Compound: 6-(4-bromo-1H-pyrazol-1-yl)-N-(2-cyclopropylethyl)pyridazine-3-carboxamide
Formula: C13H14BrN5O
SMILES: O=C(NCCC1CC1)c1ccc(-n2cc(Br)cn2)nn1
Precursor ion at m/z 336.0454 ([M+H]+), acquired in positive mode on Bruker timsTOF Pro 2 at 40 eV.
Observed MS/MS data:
Strong, >30%: 171.951,222.962,250.957. Medium, 5-30%: 116.037,116.934,144.940,146.955,194.957,222.949,267.983. Weak, <5%: 77.015,118.054,143.945,224.978,249.974,279.980.
